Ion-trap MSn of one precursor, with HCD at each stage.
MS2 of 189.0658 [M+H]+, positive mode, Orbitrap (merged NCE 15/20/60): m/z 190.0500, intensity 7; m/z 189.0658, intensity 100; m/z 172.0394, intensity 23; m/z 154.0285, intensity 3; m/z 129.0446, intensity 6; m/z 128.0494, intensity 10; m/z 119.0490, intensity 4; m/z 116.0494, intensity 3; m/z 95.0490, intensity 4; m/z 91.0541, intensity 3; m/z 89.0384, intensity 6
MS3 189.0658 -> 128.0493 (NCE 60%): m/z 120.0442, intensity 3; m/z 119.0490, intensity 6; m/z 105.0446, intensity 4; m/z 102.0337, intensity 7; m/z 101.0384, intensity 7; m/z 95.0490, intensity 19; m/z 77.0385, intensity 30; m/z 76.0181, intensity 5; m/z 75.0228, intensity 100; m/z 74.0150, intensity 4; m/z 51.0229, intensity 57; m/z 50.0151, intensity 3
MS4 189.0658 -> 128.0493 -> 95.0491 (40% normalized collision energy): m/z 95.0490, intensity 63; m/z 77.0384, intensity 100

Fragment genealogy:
C10H9N2O2+ -(CH3NO2)-> C9H6N+
1. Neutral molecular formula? C10H8N2O2
2. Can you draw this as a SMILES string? n1ccc2cc(C(=O)O)ccc2c1N
